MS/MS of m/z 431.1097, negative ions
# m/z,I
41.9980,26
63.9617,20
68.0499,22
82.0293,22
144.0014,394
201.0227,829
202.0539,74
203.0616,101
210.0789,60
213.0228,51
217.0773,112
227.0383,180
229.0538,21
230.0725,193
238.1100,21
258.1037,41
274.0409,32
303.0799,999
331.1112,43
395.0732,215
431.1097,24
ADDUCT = [M-H]-
NEUTRAL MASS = 432.1165
CANDIDATE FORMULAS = C21H19ClF2N4O2 (+1.2 ppm), C16H24F4N2O3S2 (+1.2 ppm), C27H19F3S (+2.4 ppm), C21H16N6O5 (-2.9 ppm), C23H18FN4O2P (+4.2 ppm); 137 CHNOPSFCl formulas within 5 ppm
FORMULA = C21H19ClF2N4O2
FRAGMENTS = 395.0732 C20H13ClFN4O2-
DIAGNOSTIC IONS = 41.9980 = cyanate
SMILES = O=C(CN1CCC2(CC1)N=C(c1cccc(F)c1)C(=O)N2)Nc1ccc(F)c(Cl)c1
INSTRUMENT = Orbitrap ID-X
COLLISION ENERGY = 45% (normalized)
